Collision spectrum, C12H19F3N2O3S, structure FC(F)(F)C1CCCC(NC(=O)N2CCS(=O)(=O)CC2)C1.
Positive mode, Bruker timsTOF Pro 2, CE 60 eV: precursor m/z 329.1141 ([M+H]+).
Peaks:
strong (>30%): 136.0424 [C4H10NO2S+] 78.9849 [CH3O2S+] 111.0603 [C7H8F+]
medium (5-30%): 109.0446 [C7H6F+] 107.0170 [C3H7O2S+] 91.0540 103.0358 [C5H5F2+] 83.0302 95.0276 131.0649 77.0192 [C3H3F2+] 83.0284 [C5H4F+]
CCS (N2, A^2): 173.4
